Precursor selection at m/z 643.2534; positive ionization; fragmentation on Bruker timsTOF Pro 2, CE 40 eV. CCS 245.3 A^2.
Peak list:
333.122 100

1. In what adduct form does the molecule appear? [2M+Na]+
2. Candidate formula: C18H18N2O3
3. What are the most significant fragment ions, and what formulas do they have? 333.122 C18H18N2NaO3+
